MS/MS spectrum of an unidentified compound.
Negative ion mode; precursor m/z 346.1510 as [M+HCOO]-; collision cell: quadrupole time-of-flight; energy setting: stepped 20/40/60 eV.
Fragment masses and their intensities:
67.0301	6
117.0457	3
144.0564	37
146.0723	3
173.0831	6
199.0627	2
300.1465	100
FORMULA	C15H19N5O2
RDBE	9
SMILES	O=C(NCc1ccnc(-n2cccn2)c1)NCC1CCOC1
